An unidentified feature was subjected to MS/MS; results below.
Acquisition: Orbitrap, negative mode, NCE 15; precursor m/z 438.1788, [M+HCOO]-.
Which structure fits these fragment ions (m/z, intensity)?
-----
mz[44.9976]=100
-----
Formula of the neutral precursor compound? C21H23N5O3. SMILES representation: C1CC1n1c(-c2cccnc2)nn(CCNC(=O)C(C)Oc2ccccc2)c1=O.
